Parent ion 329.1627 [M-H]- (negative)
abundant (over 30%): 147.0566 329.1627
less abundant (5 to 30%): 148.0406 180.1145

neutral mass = 330.1692
candidate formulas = C11H28Cl2N6O (-0.6 ppm), C17H22N4O3 (+2.4 ppm), C9H26N6O5S (+4.4 ppm); 19 CHNOPSFCl formulas within 5 ppm
formula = C17H22N4O3
smiles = O=C(CCc1c(C)n[nH]c1C)NN=Cc1cccc(OC)c1OC
instrument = Orbitrap ID-X
collision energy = NCE 20%
